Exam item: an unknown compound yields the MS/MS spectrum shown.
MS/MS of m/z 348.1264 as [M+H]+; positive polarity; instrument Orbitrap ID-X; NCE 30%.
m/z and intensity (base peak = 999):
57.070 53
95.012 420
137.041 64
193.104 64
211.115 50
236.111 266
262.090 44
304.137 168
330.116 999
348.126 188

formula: C18H21NO4S
groups: carboxylic acid, amide, furan, thiophene
smiles: CC(C)(C)C1CCc2c(sc(NC(=O)c3ccco3)c2C(=O)O)C1
name: CaCCinh-A01
